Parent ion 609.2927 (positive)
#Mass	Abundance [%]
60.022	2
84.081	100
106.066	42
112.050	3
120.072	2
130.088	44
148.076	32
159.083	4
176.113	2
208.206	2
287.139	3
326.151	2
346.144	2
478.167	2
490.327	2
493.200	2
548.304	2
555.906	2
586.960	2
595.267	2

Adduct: [2M+H]+
Theoretical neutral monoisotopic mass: 304.1423
Q: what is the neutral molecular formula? C16H20N2O4
Precursor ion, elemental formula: C32H41N4O8+
Annotate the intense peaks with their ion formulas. 130.088 C6H12NO2+; 106.066 C7H8N+; 84.081 C5H10N+
Which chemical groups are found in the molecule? carboxylic acid, amide, benzene ring
Propose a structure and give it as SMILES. CC(=O)Nc1ccc(CC(=O)N(C2CC2)C(C)C(=O)O)cc1
MS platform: Bruker timsTOF Pro 2
Which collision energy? 60 eV
CCS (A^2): 234.5
